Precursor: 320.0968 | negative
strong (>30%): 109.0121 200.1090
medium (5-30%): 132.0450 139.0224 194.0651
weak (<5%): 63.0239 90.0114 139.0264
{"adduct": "[M-H]-", "neutral_mass": "321.1035", "formula": "C16H19NO4S", "fragments": "194.0651 C10H12NOS-, 139.0224 C7H7OS-, 109.0121 C6H5S-", "smiles": "O=C(O)C1C2CCCC2CN1C(=O)c1cc2c(s1)CCOC2", "instrument": "Bruker timsTOF Pro 2", "collision_energy": "60 eV", "ccs": "180.6"}
